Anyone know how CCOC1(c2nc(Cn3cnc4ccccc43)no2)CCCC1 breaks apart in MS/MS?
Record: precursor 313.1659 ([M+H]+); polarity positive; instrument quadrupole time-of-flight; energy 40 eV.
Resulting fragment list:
{313.166, 3.5}
{201.077, 21.1}
{174.067, 4.1}
{158.072, 100.0}
{131.061, 23.8}
{118.053, 16.5}
{113.097, 2.8}
{85.065, 15.4}
{67.055, 3.2}
